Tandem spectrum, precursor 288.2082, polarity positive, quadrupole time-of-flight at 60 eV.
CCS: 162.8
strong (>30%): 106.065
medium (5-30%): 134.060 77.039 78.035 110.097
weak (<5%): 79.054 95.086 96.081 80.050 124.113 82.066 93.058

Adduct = [M+H]+
Neutral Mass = 287.1998
Formula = C17H25N3O
Rdbe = 7
Groups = amide, tertiary amine, pyridine, piperidine
Name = 1-(6-methyl-decahydro-1,6-naphthyridin-1-yl)-3-(pyridin-4-yl)propan-1-one
Smiles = c1cnccc1CCC(=O)N1CCCC2CN(C)CCC21
